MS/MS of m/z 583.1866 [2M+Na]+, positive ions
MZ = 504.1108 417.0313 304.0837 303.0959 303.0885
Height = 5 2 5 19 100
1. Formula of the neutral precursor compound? C12H16N4O2S
2. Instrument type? Bruker timsTOF Pro 2
3. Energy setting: 20 eV
